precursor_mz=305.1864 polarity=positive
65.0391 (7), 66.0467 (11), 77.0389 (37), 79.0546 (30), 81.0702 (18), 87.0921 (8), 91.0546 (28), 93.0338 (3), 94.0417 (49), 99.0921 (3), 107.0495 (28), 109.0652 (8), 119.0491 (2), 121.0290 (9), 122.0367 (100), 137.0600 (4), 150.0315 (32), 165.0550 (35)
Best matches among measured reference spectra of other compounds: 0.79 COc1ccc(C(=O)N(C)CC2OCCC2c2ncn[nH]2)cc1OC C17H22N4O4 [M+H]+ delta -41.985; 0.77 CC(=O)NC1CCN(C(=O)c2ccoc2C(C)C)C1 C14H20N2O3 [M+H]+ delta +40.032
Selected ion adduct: [M+H]+
What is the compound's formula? C17H24N2O3
Determine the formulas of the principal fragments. 122.0367 C7H6O2+; 94.0417 C6H6O+; 77.0389 C6H5+
Connectivity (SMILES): C1CN(CC2CC2)CCN1C(=O)c1cc(C)cc(OC)c1O
Instrument: Bruker timsTOF Pro 2
CE: 60 eV
Collision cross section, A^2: 176.4
